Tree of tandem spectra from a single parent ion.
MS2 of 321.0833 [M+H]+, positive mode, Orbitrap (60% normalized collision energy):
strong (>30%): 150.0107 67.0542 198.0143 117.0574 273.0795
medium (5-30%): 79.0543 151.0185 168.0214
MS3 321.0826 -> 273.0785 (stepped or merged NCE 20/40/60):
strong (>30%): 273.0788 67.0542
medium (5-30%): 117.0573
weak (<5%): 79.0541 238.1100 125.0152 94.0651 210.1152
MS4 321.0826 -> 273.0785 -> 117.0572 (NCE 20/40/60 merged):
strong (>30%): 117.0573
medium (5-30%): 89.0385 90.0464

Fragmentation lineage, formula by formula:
C16H18ClN2OS+ -(CH4S)-> C15H14ClN2O+
FORMULA: C16H17ClN2OS
SMILES: CSc1nc2c(c(=O)n1-c1cccc(Cl)c1C)CCCC2
